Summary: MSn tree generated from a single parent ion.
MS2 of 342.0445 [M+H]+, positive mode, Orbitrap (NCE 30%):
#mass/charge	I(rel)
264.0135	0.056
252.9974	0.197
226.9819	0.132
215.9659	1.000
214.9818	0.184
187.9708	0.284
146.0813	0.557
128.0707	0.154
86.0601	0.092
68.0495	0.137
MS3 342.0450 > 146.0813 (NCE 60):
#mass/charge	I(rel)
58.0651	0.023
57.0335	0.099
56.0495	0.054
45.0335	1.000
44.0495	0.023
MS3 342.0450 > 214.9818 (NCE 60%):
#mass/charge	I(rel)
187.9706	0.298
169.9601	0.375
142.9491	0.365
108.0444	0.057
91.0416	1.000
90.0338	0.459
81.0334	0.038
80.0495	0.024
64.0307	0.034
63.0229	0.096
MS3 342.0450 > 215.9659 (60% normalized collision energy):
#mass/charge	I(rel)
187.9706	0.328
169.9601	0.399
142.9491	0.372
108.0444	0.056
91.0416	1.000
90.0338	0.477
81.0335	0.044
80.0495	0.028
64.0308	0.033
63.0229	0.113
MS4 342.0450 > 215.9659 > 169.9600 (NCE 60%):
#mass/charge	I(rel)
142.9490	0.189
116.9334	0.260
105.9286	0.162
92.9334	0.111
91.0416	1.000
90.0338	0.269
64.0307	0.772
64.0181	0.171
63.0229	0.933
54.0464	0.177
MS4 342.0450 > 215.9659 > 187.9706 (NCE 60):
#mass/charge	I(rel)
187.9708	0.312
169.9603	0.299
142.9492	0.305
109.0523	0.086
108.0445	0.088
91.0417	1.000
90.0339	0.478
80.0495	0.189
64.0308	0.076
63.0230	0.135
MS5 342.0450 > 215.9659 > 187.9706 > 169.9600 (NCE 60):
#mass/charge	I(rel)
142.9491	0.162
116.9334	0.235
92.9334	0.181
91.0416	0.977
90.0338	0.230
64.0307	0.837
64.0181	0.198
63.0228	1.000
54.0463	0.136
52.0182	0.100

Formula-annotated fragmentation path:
C13H17BrN3O3+ -(C6H9NO2)-> C7H8BrN2O+
{"formula": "C13H16BrN3O3", "smiles": "C1(NC(=O)COC)CN(C(=O)c2nc(C)ccc2Br)C1"}
